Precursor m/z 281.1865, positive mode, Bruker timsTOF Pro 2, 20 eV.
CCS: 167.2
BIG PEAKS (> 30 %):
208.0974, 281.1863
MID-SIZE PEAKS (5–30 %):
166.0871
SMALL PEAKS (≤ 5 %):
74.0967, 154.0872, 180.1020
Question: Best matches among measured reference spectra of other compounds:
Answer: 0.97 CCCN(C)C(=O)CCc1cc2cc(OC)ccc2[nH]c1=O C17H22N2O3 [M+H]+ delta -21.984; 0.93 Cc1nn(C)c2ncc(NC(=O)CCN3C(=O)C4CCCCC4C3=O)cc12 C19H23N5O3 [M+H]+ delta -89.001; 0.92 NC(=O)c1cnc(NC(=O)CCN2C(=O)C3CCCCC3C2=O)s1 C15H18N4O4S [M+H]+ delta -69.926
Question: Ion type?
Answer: [M+H]+
Question: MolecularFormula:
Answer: C15H24N2O3
Question: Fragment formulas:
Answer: 208.0974 C11H14NO3+, 166.0871 C9H12NO2+, 74.0967 C4H12N+
Question: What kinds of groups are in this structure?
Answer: amide, imide
Question: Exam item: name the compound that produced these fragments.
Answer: 3-(1,3-dioxo-octahydro-1H-isoindol-2-yl)-N,N-diethylpropanamide
Question: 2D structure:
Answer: C(C)N(CC)C(=O)CCN1C(=O)C2CCCCC2C1=O
